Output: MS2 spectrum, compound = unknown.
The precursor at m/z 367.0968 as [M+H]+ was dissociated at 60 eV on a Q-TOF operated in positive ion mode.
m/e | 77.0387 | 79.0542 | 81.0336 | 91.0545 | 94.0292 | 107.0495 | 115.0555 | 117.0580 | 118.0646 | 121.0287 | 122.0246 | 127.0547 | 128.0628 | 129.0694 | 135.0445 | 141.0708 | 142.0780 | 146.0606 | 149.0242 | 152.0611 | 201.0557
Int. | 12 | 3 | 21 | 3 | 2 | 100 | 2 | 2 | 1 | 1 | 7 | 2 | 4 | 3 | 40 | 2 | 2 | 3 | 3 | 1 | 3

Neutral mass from [M+H]+: 367.0968 - 1.0073 = 366.0895 Da.
Of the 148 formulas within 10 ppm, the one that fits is C16H18N2O6S (+2.6 ppm, RDBE 9).
With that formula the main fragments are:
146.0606 C9H8NO+, loss of C7H11NO5S
135.0445 C8H7O2+, loss of C8H12N2O4S
122.0246 C6H4NO2+, loss of C10H15NO4S
107.0495 C7H7O+, loss of C9H12N2O5S
91.0545 C7H7+, loss of C9H12N2O6S; benzyl/tropylium
81.0336 C5H5O+, loss of C11H14N2O5S
77.0387 C6H5+, loss of C10H14N2O6S; phenyl
Substructures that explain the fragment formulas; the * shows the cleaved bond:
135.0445 *Cc1ccc(C(=O)O)cc1
107.0495 *C(=O)c1ccc(*)cc1
91.0545 *Cc1ccc(*)cc1
81.0336 *Cc1ccc(*)o1
Confirmed: CN(Cc1ccc(C(=O)O)cc1)C(=O)c1ccc(CNS(C)(=O)=O)o1 (C16H18N2O6S).
